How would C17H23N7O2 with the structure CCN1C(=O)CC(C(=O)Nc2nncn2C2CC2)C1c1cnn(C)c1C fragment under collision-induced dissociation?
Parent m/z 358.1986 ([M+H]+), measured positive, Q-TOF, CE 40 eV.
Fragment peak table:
# ABUNDANT (above 30% of base peak)
151.062 [C6H7N4O+] / 135.092 [C8H11N2+] / 208.145 [C11H18N3O+] / 206.129 [C11H16N3O+] / 125.083 [C5H9N4+]
# LESS ABUNDANT (5-30%)
163.087 [C9H11N2O+] / 161.071 [C9H9N2O+] / 133.077 [C8H9N2+]
CCS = 184.3
